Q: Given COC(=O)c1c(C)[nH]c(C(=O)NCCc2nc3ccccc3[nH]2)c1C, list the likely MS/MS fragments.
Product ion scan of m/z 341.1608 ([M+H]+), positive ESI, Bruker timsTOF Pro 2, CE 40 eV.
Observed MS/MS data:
92.0496 ... 0.05
120.0448 ... 0.06
132.0687 ... 0.07
133.0765 ... 1.00
145.0766 ... 0.82
148.0397 ... 0.07
162.1032 ... 0.90
180.0660 ... 0.44
188.0825 ... 0.29
Collision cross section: 188.4
